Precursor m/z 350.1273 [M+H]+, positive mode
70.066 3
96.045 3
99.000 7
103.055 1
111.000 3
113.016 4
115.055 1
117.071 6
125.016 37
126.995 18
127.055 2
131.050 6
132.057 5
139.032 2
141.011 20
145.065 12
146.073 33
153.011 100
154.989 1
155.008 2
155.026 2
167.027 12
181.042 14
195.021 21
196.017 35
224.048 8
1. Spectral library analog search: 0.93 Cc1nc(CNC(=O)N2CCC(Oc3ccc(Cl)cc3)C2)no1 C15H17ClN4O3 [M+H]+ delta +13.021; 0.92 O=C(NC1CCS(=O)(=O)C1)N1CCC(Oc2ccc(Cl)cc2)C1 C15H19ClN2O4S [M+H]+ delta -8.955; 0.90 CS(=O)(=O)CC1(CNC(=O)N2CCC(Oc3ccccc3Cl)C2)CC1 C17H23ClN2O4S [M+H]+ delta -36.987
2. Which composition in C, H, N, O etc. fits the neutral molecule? C17H20ClN3O3
3. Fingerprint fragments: 125.016 = chlorobenzyl
4. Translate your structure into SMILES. O=C(Nc1c(C)noc1CC)N1CCC(Oc2ccccc2Cl)C1
5. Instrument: Bruker timsTOF Pro 2
6. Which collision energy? 40 eV
7. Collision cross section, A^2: 181.0
